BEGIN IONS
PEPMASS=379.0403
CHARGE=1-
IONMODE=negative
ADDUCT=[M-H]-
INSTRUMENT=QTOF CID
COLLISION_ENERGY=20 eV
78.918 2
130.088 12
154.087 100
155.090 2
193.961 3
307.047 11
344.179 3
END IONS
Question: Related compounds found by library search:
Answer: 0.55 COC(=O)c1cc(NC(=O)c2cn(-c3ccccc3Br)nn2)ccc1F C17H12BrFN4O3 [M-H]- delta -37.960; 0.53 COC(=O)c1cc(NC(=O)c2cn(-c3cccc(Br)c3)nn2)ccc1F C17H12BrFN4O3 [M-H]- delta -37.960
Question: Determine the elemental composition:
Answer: C15H17BrN4O3
Question: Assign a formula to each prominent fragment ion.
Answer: 130.088 C6H12NO2-
Question: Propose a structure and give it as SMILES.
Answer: CC(C)N(CCC(=O)O)C(=O)c1cn(-c2ccccc2Br)nn1
